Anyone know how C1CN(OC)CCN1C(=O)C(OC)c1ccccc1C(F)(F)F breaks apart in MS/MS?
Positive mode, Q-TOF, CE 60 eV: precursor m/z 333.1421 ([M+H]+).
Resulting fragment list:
strong (>30%): 159.0423 127.0361 155.0312 198.0531
medium (5-30%): 186.0530 168.0627 200.0686 130.0661 109.0459 241.0955 214.0839 212.0686 132.0816 185.0456 83.0609 172.0501 228.0629 154.0470 146.0610 158.0342
